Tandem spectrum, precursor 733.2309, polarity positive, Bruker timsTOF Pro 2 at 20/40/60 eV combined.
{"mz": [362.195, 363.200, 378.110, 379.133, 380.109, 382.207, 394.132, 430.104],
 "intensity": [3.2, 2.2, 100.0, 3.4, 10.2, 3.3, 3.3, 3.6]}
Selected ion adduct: [2M+Na]+. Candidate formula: C15H21N3O5S.
